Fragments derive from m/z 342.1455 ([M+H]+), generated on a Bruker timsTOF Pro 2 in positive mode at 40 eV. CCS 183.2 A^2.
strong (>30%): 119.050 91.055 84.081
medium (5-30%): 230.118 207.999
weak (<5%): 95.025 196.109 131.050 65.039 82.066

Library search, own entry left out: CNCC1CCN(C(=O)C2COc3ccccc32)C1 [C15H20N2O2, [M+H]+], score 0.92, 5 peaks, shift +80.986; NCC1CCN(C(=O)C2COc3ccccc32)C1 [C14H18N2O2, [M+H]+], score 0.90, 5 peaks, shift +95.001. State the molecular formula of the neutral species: C18H19N3O4. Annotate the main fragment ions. 230.118 C14H16NO2+, 119.050 C8H7O+, 95.025 C4H3N2O+, 91.055 C7H7+, 84.081 C5H10N+. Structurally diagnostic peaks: 91.055 = benzyl/tropylium, 84.081 = tetrahydropyridinium (piperidine type). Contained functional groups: carboxylic acid; amide; benzene ring; piperidine; pyrazole. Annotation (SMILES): O=C(O)c1cnn(C2CCN(C(=O)C3COc4ccccc43)CC2)c1. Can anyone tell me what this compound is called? 1-[1-(2,3-dihydro-1-benzofuran-3-carbonyl)piperidin-4-yl]-1H-pyrazole-4-carboxylic acid.
